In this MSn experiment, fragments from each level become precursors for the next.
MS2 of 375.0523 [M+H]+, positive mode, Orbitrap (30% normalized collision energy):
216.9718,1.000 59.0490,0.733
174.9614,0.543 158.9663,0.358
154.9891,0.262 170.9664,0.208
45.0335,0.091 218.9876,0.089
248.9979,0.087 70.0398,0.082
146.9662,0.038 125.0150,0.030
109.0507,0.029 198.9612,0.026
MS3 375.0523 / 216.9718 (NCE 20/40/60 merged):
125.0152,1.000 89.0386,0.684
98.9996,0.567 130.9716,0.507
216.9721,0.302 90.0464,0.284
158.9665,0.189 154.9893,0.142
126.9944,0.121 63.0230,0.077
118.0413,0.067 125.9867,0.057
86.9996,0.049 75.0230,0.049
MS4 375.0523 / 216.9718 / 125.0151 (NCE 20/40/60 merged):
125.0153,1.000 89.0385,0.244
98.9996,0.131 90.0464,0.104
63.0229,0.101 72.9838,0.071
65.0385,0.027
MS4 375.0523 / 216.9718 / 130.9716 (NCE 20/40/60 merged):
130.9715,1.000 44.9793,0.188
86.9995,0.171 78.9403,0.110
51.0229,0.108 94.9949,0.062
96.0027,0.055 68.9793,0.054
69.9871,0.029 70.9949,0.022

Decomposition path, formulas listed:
C13H16ClN4O5S+, minus C5H10N4O2 gives C8H6ClO3S+, minus CO3S gives C7H6Cl+
C13H16ClN4O5S+, minus C5H10N4O2 gives C8H6ClO3S+, minus C3H2O3 gives C5H4ClS+
Give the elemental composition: C13H15ClN4O5S. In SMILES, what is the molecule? COCCOc1ccc(Cl)cc1S(=O)(=O)NC(=O)Cn1cncn1.
